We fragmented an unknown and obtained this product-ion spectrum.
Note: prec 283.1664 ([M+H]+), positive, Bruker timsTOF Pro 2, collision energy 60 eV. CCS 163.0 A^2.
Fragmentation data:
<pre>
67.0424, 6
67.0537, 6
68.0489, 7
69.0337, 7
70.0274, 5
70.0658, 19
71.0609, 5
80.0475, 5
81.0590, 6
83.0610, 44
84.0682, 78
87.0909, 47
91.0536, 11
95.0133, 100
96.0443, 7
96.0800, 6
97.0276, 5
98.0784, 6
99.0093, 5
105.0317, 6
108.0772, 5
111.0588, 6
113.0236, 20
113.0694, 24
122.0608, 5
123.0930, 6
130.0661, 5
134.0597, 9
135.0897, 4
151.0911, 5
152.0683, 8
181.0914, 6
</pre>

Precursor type [M+H]+; M(neutral) = 283.1664 - 1.0073 = 282.1591 Da.
Against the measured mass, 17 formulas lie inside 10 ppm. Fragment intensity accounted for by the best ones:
C15H18N6 -0.6 ppm, 64%
C14H22N2O4 +4.1 ppm, 83%
C12H19FN6O -4.7 ppm, 71%
C14H23ClN4 -7.1 ppm, 79%
C8H23N6O3P +7.8 ppm, 61%
m/z 113.0236 fits C14H22N2O4 (as C5H5O3+) and rules out C14H23ClN4.
C14H22N2O4 explains the most fragment signal, so it is taken as the formula (+4.1 ppm, 5 rings plus double bonds).
Main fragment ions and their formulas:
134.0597 C8H8NO+, loss of C6H15NO3
113.0694 C5H9N2O+, loss of C9H14O3
113.0236 C5H5O3+, loss of C9H18N2O
95.0133 C5H3O2+, loss of C9H20N2O2
87.0909 C4H11N2+, loss of C10H12O4
84.0682 C4H8N2+, loss of C10H15O4
83.0610 C4H7N2+, loss of C10H16O4
70.0658 C4H8N+, loss of C10H15NO4
69.0337 C4H5O+, loss of C10H18N2O3
Rough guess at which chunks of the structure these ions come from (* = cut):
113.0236 *C(=O)C1(C(=O)O)CC1
95.0133 *C(=O)C1(C(*)=O)CC1
87.0909 *N1CCN(*)CC1
84.0682 *N1CCN(*)CC1
Hit: 1-[4-(2,2-dimethylpropanoyl)piperazine-1-carbonyl]cyclopropane-1-carboxylic acid, C14H22N2O4, CC(C)(C)C(=O)N1CCN(C(=O)C2(C(=O)O)CC2)CC1
